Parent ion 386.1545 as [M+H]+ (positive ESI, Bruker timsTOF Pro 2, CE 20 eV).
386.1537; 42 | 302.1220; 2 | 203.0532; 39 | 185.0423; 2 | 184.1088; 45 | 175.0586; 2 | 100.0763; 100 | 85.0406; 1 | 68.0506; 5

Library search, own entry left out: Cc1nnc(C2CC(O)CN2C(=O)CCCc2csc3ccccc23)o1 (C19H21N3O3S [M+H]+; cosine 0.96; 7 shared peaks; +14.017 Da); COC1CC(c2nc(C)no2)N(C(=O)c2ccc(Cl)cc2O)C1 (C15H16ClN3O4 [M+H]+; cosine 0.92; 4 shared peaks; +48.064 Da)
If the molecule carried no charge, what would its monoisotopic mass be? 385.1460
Which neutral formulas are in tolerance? C25H20FNO2 (-1.5 ppm), C18H17F2N7O (+2.5 ppm), C20H23N3O3S (+3.1 ppm), C12H22ClF2N7O3 (+8.2 ppm); 103 CHNOPSFCl formulas within 10 ppm
What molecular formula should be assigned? C20H23N3O3S
What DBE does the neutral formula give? 11
Detected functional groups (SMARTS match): amide, methoxy, benzene ring, pyrrolidine, thiophene
Annotated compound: 4-(1-benzothiophen-3-yl)-1-[(2R,4R)-4-methoxy-2-(5-methyl-1,3,4-oxadiazol-2-yl)pyrrolidin-1-yl]butan-1-one
SMILES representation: COC1CC(c2nnc(C)o2)N(C(=O)CCCc2csc3ccccc23)C1
